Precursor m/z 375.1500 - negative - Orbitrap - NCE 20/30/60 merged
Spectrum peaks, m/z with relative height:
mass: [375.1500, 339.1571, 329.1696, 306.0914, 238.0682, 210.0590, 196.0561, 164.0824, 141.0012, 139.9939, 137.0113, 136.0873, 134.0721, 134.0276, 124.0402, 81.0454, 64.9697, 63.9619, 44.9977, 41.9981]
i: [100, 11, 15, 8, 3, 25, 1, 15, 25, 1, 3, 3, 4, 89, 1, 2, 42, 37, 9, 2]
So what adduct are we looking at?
[M-H]-
Mass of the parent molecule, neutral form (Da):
376.1569
Elemental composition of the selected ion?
C18H23N4O3S-
What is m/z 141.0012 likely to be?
C6H5O2S-
Which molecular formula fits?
C18H24N4O3S
What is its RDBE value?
9
Enter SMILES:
Cn1cc(CCCNC(=O)c2cccc(S(=O)(=O)N3CCCC3)c2)cn1
